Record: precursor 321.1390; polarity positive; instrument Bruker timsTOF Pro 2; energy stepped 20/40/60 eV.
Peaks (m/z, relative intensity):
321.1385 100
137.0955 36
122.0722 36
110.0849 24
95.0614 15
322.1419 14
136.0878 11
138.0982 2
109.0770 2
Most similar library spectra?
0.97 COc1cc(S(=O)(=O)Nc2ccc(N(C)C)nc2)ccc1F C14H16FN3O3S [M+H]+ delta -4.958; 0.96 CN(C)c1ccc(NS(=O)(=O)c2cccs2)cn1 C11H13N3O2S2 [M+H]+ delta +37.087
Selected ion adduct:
[M+H]+
If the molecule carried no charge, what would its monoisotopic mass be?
320.1307
Formulas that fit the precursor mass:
C15H20N4O2S (+3.2 ppm), C7H16F4N8O2 (-4.7 ppm), C12H24N4O2S2 (-7.3 ppm); 48 CHNOPSFCl formulas within 10 ppm
Based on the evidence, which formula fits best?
C15H20N4O2S
What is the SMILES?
CN(C)c1cccc(S(=O)(=O)Nc2ccc(N(C)C)nc2)c1
